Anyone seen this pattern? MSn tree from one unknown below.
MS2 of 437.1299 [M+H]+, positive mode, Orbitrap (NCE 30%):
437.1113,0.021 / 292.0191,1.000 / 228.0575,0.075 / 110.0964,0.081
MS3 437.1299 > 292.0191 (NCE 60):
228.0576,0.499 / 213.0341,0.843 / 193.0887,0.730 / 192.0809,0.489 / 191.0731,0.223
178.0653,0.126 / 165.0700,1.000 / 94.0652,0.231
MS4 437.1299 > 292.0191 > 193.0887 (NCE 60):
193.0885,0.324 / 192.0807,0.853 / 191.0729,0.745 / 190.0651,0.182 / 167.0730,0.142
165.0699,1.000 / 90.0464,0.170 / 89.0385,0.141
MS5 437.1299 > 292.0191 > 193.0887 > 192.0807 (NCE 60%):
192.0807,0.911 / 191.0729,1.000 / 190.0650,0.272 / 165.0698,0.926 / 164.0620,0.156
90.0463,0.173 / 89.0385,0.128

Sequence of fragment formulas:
C21H26ClN2O4S+ -(C7H15NO2)-> C14H11ClNO2S+ -(ClO2S)-> C14H11N+ -(H)-> C14H10N+
formula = C21H25ClN2O4S
class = Fatty acids and conjugates
name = Tianeptine
smiles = O=S1(=O)c2cc(Cl)ccc2C(NCCCCCCC(=O)O)c2ccccc2N1C
